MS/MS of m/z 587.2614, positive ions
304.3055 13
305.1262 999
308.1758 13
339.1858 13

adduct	[2M+Na]+
formula	C17H18N2O2
fragments	305.1262 C17H18N2NaO2+
instrument	Bruker timsTOF Pro 2
collision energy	20 eV
ccs	238.3
